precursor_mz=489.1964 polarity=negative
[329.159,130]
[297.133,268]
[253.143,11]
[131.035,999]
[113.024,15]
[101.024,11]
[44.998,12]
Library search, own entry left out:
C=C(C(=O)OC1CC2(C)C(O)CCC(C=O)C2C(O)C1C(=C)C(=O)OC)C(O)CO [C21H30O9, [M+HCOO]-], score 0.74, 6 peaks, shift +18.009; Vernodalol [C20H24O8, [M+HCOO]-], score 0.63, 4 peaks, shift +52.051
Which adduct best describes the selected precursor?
[M+HCOO]-
Formulas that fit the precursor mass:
C17H34ClFN4O4S (+1.9 ppm), C16H34FN4O5PS (+2.3 ppm), C13H24F4N10O3 (+2.9 ppm), C21H32O10 (-3.0 ppm), C19H25FN10S (+3.1 ppm); 86 CHNOPSFCl formulas within 5 ppm
Provide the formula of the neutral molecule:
C21H32O10
Label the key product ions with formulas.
329.159 C16H25O7-, 297.133 C15H21O6-, 131.035 C5H7O4-
Molecule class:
Prenol lipids / Sesquiterpenoids
Predicted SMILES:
C=C(C(=O)OC1CC2(C)C(O)CCC(O)(CO)C2C(O)C1C(=C)C(=O)OC)C(O)CO
Name:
challenge-189
Which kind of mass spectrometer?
Orbitrap ID-X
CE:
NCE 20
